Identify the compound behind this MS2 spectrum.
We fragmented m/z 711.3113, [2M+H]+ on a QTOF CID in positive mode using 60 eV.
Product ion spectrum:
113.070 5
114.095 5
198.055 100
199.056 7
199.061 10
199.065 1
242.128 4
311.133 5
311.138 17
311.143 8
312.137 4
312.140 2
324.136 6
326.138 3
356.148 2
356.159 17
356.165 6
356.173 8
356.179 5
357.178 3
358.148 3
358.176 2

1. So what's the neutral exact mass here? 355.1532
2. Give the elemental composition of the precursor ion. C38H43N6O8+
3. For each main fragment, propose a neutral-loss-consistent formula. 356.159 C19H22N3O4+, 324.136 C18H18N3O3+, 311.138 C18H19N2O3+, 198.055 C12H8NO2+, 113.070 C5H9N2O+
4. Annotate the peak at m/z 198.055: C12H8NO2+
5. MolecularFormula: C19H21N3O4
6. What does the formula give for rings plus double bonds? 11
7. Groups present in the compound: amide, methoxy, benzene ring, pyridine, pyrrolidine
8. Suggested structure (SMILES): COCC1(C(N)=O)CCCN1C(=O)c1ccc(Oc2ccccc2)nc1
9. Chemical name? 2-(methoxymethyl)-1-(6-phenoxypyridine-3-carbonyl)pyrrolidine-2-carboxamide
